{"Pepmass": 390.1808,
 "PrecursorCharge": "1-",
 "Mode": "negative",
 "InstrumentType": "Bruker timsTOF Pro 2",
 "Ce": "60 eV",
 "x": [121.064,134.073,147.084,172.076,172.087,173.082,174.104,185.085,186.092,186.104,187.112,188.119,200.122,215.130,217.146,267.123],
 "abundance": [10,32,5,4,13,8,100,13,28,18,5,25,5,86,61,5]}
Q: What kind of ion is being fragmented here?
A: [M+Cl]-
Q: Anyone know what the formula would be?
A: C18H25N7O
Q: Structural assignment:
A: CCn1nnc(C)c1C(=O)N1CC(c2nc(C3CC3)n[nH]2)C(C2CC2)C1
